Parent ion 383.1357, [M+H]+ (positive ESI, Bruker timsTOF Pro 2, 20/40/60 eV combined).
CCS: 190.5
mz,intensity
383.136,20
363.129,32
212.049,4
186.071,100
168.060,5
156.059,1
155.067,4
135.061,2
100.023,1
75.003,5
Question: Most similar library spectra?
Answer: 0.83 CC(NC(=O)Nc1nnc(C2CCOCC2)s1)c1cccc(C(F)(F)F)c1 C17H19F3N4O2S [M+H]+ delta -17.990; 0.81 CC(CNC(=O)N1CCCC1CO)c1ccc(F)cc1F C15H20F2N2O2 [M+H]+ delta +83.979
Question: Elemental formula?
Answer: C17H20F2N4O2S
Question: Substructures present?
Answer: urea, benzene ring
Question: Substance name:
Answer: 1-{[3-(1,1-difluoroethyl)phenyl]methyl}-3-[5-(oxan-4-yl)-1,3,4-thiadiazol-2-yl]urea
Question: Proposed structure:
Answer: CC(F)(F)c1cccc(CNC(=O)Nc2nnc(C3CCOCC3)s2)c1
